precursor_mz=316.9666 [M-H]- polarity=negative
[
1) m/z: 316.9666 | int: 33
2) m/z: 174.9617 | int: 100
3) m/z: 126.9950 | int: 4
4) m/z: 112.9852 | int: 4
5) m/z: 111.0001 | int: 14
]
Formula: C10H8Cl2N4O2S
Smiles: O=S(=O)(NNc1ccc(Cl)nn1)c1ccc(Cl)cc1
Instrument: Orbitrap ID-X
Collision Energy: merged NCE 20/30/60
